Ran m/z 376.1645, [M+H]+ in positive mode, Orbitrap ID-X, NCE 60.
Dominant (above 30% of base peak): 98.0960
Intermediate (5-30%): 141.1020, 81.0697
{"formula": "C17H21F4N3O2", "fragments": "141.1020 C7H13N2O+, 98.0960 C6H12N+, 81.0697 C6H9+", "rdbe": "7", "smiles": "C(NC(C)=O)C1CCN(C(=O)NCc2ccc(F)cc2C(F)(F)F)CC1"}
